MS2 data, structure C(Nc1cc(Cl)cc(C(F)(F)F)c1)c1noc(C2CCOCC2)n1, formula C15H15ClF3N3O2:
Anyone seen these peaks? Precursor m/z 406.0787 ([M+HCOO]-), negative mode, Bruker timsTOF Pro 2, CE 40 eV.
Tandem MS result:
153.0666 [100%]
165.0325 [3%]
242.0212 [5%]
312.1160 [5%]
